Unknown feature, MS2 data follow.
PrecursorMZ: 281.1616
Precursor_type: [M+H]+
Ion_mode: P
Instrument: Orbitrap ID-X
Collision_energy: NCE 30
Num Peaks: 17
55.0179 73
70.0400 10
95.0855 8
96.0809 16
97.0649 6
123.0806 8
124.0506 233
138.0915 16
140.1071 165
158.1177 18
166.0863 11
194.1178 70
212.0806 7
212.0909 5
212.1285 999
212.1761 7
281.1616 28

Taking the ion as [M+H]+, the neutral mass is 281.1616 - 1.0073 = 280.1543 Da.
Candidates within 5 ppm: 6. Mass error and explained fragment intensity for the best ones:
C10H21FN4O4 -1.3 ppm, 83%
C13H20N4O3 +2.8 ppm, 99%
C11H22F2N4S +3.6 ppm, 63%
Fragment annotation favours C13H20N4O3, with a +2.8 ppm error and RDBE of 6.
MS2 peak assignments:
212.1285 C11H18NO3+, loss of C2H3N3
194.1178 C11H16NO2+, loss of C2H5N3O
140.1071 C8H14NO+, loss of C5H7N3O2
124.0506 C5H6N3O+, loss of C8H15NO2
55.0179 C3H3O+, loss of C10H18N4O2
Annotation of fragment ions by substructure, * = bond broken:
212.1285 *CCC(=O)N1CCCC(CCC(=O)O)C1
194.1178 *CCC(=O)N1CCCC(CCC(*)=O)C1
124.0506 *C(=O)CCn1cncn1
What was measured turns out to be O=C(O)CCC1CCCN(C(=O)CCn2cncn2)C1, i.e. C13H20N4O3.
The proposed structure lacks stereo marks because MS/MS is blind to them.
